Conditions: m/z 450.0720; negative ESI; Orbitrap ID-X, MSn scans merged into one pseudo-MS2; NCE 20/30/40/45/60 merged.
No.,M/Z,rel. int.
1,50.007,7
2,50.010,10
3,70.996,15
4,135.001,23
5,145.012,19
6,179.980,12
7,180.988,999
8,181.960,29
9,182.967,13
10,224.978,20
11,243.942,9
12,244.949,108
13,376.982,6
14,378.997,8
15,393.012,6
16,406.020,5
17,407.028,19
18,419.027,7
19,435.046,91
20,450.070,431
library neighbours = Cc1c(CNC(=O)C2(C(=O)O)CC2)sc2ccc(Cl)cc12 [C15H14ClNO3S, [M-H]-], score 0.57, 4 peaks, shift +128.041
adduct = [M-H]-
formula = C20H22ClN3O3S2
precursor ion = C20H21ClN3O3S2-
fragments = 435.046 C19H18ClN3O3S2-, 180.988 C9H6ClS-
class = Diazinanes / Piperazines
smiles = COc1ccc(NS(=O)(=O)c2sc3ccc(Cl)cc3c2C)cc1N1CCNCC1
